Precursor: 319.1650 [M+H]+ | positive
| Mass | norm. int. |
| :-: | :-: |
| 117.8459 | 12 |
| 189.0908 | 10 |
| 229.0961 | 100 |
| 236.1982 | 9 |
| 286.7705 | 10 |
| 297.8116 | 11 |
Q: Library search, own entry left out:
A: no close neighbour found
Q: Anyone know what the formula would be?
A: C17H22N2O4
Q: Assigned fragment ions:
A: 229.0961 C13H13N2O2+
Q: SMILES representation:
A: CCC(O)CC(=O)NC(Cc1c[nH]c2ccccc12)C(=O)OC
Q: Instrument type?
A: Bruker timsTOF Pro 2
Q: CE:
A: 20/40/60 eV combined
Q: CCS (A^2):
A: 251.7
